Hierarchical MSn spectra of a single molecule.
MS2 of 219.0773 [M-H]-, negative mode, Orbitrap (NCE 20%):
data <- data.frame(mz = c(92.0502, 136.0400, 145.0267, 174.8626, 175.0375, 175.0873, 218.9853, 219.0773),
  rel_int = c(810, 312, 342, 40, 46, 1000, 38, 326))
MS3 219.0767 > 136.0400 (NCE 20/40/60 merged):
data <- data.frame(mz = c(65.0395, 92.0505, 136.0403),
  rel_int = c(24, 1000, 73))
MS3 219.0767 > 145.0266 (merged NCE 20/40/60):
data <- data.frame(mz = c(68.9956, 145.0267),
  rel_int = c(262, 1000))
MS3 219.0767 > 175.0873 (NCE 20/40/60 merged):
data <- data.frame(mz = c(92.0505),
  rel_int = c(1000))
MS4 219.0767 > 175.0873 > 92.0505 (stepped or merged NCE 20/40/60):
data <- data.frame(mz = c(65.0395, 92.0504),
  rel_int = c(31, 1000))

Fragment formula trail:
C11H11N2O3- -(C4H5NO)-> C7H6NO2-
C11H11N2O3- -(CO2)-> C10H11N2O- -(C4H5NO)-> C6H6N-
{"formula": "C11H12N2O3", "smiles": "O=C(Nc1ccc(C(=O)O)cc1)NC1CC1"}
